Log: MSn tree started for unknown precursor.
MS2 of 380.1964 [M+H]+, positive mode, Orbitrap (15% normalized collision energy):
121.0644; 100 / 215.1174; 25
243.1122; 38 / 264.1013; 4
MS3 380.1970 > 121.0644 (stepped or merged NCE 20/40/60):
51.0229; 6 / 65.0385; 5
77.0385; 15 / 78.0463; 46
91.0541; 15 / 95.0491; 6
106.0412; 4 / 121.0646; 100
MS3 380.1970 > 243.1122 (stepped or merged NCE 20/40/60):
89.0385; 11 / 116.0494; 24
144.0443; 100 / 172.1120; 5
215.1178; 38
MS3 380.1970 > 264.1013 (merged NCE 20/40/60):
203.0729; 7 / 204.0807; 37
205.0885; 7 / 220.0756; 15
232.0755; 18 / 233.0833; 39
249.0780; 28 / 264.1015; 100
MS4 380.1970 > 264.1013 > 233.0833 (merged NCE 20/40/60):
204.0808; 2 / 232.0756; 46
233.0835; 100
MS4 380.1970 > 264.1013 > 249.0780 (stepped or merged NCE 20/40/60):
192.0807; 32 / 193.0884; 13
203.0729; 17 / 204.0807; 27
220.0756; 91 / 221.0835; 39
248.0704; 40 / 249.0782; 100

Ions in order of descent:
C22H26N3O3+ -(C14H17N3O2)-> C8H9O+
C22H26N3O3+ -(C8H11NO)-> C14H15N2O2+
FORMULA	C22H25N3O3
SMILES	COc1ccc(CNC(=O)C(NC(=O)c2cc3ccccc3[nH]2)C(C)C)cc1
NAME	EiM08-08769
